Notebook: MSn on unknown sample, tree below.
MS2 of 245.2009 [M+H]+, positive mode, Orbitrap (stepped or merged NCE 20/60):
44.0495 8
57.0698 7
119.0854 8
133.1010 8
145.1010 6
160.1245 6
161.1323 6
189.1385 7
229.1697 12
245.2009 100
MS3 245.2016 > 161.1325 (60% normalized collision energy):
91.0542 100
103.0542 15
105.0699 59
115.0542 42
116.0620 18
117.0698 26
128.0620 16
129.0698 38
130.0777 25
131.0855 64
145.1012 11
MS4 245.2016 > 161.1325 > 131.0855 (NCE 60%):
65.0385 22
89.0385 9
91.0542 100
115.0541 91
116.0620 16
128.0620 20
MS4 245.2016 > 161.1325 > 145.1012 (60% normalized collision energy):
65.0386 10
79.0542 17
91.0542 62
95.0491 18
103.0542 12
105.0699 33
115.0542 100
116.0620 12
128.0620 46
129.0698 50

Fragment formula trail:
C16H25N2+ -(C4H8N2)-> C12H17+ -(C2H6)-> C10H11+
C16H25N2+ -(C4H8N2)-> C12H17+ -(CH4)-> C11H13+
FORMULA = C16H24N2
NAME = xylometazoline
SMILES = Cc1cc(C(C)(C)C)cc(C)c1CC1=NCCN1
